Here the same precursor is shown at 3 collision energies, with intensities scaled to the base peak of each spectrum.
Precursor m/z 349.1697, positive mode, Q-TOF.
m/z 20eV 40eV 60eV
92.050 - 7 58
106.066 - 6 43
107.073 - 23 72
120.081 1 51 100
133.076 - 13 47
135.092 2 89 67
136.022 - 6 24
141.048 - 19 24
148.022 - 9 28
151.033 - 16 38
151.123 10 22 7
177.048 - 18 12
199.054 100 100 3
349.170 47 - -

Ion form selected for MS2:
[M+H]+
Assign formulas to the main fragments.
151.123 C9H15N2+; 151.033 C7H7N2S+; 141.048 C6H9N2S+; 135.092 C8H11N2+; 133.076 C8H9N2+; 120.081 C8H10N+; 107.073 C7H9N+; 106.066 C7H8N+
Predicted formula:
C17H24N4O2S
Give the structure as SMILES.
Cc1cccnc1CCNS(=O)(=O)c1cn(C)nc1C1CCCC1
